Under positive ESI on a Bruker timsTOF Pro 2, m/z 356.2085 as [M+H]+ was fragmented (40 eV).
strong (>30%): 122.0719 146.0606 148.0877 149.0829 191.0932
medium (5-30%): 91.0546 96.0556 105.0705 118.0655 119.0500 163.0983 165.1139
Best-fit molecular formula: C19H25N5O2. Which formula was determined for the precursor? C19H26N5O2+. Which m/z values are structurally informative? 91.0546 = benzyl/tropylium. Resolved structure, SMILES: CCOCc1ccccc1CNC(=O)N1CCN(c2ncccn2)CC1.
